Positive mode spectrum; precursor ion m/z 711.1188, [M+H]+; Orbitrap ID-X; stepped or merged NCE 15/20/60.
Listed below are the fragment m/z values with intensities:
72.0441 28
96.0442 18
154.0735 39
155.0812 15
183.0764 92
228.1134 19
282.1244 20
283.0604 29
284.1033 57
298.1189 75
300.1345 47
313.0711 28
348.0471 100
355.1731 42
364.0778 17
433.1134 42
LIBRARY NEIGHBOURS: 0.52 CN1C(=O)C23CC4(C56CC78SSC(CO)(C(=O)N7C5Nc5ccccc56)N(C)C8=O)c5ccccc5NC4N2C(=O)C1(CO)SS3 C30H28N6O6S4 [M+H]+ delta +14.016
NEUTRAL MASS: 710.1110
FORMULA: C31H30N6O6S4
FRAGMENTS: 348.0471 C15H14N3O3S2+; 282.1244 C16H16N3O2+; 183.0764 C8H11N2O3+; 155.0812 C7H11N2O2+; 72.0441 C3H6NO+
SMILES: CN1C(=O)C2(Cc3cn(C45CC67SSC(CO)(C(=O)N6C4Nc4ccccc45)N(C)C7=O)c4ccccc34)SSC1(CO)C(=O)N2C
NAME: Chetomin
REPORTED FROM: Chaetomium globosum, Chaetomium elatum, Chaetomium cochliodes
